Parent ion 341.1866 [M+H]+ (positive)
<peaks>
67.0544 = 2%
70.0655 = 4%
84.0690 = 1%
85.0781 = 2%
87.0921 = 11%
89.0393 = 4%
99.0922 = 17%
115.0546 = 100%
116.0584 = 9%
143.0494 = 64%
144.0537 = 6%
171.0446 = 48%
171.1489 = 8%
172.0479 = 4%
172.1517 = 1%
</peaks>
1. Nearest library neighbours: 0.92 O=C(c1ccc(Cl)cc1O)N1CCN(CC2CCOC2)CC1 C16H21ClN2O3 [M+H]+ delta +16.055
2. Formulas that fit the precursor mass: C17H25FN2O4 (-1.5 ppm), C20H24N2O3 (+1.9 ppm), C15H25ClN6O (+4.4 ppm), C13H29FN4OS2 (+7.8 ppm), C17H25F5O (-9.5 ppm); 41 CHNOPSFCl formulas within 10 ppm
3. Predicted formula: C20H24N2O3
4. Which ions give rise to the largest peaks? 171.1489 C9H19N2O+; 171.0446 C11H7O2+; 143.0494 C10H7O+; 115.0546 C9H7+; 99.0922 C5H11N2+; 87.0921 C4H11N2+; 70.0655 C4H8N+
5. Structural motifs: amide, phenol, tertiary amine, benzene ring, piperazine
6. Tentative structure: O=C(c1ccc2ccccc2c1O)N1CCN(C2CCOCC2)CC1
7. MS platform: Bruker timsTOF Pro 2
8. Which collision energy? 60 eV
9. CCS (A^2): 187.8
